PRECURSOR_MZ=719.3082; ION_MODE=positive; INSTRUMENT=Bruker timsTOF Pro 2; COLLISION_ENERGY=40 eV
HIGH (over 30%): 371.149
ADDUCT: [2M+Na]+
NEUTRAL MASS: 348.1586
FORMULA: C20H20N4O2
